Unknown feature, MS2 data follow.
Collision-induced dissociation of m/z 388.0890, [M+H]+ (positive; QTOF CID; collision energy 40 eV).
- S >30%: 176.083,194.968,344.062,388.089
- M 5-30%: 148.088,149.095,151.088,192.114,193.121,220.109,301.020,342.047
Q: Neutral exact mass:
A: 387.0808
Q: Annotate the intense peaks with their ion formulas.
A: 344.062 C17H15ClN3OS+, 342.047 C17H13ClN3OS+, 194.968 C9H4ClOS+, 192.114 C10H14N3O+, 148.088 C8H10N3+
Q: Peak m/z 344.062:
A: C17H15ClN3OS+
Q: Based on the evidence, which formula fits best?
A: C19H18ClN3O2S
Q: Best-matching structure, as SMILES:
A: Cc1nc(N2CCOCC2)ccc1NC(=O)c1sc2ccccc2c1Cl
